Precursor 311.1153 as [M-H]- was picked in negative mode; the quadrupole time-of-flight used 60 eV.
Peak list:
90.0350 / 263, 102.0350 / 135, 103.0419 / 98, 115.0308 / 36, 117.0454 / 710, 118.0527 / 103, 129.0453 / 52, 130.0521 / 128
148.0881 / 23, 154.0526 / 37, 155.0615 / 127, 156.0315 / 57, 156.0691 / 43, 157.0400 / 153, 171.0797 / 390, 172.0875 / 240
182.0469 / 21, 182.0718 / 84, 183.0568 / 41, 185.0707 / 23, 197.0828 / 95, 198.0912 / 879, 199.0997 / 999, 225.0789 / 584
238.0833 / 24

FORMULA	C16H16N4O3
SMILES	O=C(O)C1(C(=O)Nc2cccc(-c3nc(C4CC4)n[nH]3)c2)CC1
